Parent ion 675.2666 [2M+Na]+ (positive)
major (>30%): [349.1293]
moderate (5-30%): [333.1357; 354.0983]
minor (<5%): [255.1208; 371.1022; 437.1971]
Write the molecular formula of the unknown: C17H18N4O3
Parent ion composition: C34H36N8NaO6+
MS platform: Bruker timsTOF Pro 2
Collision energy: 20 eV
CCS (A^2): 238.1
